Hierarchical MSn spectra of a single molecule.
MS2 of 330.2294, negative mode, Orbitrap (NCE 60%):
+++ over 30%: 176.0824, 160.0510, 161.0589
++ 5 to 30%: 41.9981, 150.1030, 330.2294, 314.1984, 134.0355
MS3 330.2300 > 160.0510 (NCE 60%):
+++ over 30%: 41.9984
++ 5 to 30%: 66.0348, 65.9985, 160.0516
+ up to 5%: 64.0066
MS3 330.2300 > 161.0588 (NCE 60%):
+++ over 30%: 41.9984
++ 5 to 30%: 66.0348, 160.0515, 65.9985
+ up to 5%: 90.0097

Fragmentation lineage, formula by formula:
C18H28N5O- -(C10H22N2)-> C8H6N3O-
C18H28N5O- -(C10H21N2)-> C8H7N3O-
Adduct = [M-H]-
Formula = C18H29N5O
Smiles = CC(C)(C)c1ncc(NC(=O)N2CCCC(N3CCCC3)C2)cn1
